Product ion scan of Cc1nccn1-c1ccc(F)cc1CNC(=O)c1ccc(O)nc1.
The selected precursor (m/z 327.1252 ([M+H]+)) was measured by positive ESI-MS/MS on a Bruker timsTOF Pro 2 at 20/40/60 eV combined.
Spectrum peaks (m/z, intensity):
strong (>30%): 122.0241 [C6H4NO2+] 327.1254 [C17H16FN4O2+]
medium (5-30%): 94.0291 [C5H4NO+] 121.0452 128.0500 148.0564 189.0824 [C11H10FN2+] 206.1097 [C11H13FN3+]
weak (<5%): 101.0389 175.0671 [C10H8FN2+]
